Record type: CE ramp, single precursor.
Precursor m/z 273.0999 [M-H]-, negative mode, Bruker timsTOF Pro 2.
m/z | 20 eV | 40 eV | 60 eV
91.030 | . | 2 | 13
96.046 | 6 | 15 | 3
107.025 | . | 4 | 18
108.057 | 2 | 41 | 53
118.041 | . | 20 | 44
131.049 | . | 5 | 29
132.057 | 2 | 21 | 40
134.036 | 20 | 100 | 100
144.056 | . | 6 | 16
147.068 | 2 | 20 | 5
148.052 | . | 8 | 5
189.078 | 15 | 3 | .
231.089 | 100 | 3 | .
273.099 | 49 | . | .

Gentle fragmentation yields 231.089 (C11H11N4O2-) as the main ion, while stronger fragmentation makes 134.036 (C6H4N3O-) the main ion.
Peak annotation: 231.089 C11H11N4O2-, 189.078 C9H9N4O-, 144.056 C8H6N3-, 134.036 C6H4N3O-, 132.057 C7H6N3-, 118.041 C6H4N3-, 108.057 C5H6N3-, 107.025 C5H3N2O-
Write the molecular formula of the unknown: C13H14N4O3
Compound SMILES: CC(=O)Nc1cccnc1NC(=O)c1c(C)noc1C
